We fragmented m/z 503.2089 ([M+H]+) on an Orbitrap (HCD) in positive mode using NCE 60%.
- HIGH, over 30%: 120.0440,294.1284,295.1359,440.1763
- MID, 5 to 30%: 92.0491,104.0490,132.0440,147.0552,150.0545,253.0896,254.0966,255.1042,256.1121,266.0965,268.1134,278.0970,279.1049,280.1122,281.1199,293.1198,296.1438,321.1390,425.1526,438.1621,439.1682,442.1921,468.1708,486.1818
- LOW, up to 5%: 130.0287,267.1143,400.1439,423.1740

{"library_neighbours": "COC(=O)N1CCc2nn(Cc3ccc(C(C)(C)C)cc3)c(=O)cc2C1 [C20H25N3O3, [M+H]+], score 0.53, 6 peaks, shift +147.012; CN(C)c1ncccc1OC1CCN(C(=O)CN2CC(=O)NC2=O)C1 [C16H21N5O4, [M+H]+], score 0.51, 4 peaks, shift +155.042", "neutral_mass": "502.2005", "formula": "C31H26N4O3", "fragments": "440.1763 C30H22N3O+; 295.1359 C22H17N+; 294.1284 C22H16N+", "smiles": "Cc1c(-c2ccc(C(N)=O)c3[nH]c4cc(C(C)(C)O)ccc4c23)cccc1-n1cnc2ccccc2c1=O"}
